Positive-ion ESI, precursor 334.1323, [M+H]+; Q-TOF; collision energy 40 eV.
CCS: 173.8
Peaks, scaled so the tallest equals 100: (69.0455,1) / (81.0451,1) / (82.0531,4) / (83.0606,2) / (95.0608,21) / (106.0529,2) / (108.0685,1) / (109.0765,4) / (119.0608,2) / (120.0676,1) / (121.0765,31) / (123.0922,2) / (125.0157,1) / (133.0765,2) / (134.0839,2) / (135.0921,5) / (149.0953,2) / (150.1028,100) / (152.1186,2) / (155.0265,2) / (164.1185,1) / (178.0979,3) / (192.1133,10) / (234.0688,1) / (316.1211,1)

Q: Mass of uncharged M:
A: 333.1244
Q: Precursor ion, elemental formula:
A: C17H21ClN3O2+
Q: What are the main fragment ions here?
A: 150.1028 C8H12N3+; 121.0765 C7H9N2+; 95.0608 C5H7N2+
Q: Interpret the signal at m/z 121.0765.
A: C7H9N2+
Q: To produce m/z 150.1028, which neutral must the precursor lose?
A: C9H9ClO2
Q: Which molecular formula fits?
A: C17H20ClN3O2
Q: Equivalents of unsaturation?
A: 9
Q: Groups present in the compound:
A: amide; benzene ring; piperidine; imidazole; aryl chloride
Q: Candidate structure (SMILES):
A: c1cnc(C2CCCN(C(=O)COc3ccc(Cl)cc3C)C2)[nH]1
